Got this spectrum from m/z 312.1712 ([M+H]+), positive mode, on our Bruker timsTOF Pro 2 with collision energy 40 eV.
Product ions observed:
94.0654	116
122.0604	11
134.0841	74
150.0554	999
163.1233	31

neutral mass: 311.1634
fragments: 163.1233 C10H15N2+; 150.0554 C8H8NO2+; 134.0841 C8H10N2+; 94.0654 C6H8N+
formula: C18H21N3O2
smiles: CCN1CCN(C(=O)c2c(C)cc(C)[nH]c2=O)c2ccccc21
